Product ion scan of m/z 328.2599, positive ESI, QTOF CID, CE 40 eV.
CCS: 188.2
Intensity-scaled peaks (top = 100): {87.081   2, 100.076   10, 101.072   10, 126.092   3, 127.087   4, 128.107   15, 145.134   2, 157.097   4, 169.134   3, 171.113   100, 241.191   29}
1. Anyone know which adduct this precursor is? [M+H]+
2. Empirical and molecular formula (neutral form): C17H33N3O3
3. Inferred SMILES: CC(C)(C)C1CC(NC(=O)NCCCN2CCOCC2)CCO1
